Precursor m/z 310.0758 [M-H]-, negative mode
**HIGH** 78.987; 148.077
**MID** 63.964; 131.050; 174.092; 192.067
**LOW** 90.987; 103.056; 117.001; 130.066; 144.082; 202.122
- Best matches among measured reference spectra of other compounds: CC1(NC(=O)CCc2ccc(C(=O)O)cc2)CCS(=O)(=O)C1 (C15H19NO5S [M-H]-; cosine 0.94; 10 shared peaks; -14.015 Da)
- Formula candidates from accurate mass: C14H17NO5S (+1.1 ppm), C14H15ClFN3O2 (-1.9 ppm), C15H19ClNO2P (-3.6 ppm), C10H10F5N5O (+8.1 ppm), C7H17F4N5S2 (-9.9 ppm); 55 CHNOPSFCl formulas within 10 ppm
- Neutral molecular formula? C14H17NO5S
- Tentative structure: O=C(CCc1ccc(C(=O)O)cc1)NC1CCS(=O)(=O)C1
- Instrument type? Bruker timsTOF Pro 2
- Which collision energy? 40 eV
- Collision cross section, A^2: 170.9
